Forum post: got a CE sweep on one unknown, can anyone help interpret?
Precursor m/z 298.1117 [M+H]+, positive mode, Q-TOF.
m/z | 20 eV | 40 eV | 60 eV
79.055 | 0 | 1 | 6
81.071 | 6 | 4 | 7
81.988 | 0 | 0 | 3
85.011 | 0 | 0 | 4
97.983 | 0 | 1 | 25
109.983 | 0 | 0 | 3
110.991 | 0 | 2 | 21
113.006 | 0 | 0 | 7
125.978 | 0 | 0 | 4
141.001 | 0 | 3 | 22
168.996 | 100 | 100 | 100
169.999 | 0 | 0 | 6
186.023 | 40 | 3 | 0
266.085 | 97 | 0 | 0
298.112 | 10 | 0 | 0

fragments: 266.085 C13H16NO3S+, 186.023 C7H8NO3S+, 168.996 C7H5O3S+, 141.001 C6H5O2S+, 110.991 C5H3OS+, 97.983 C4H2OS+
formula: C14H19NO4S
smiles: COC(=O)c1ccc(C(=O)NC2CCCCC2OC)s1
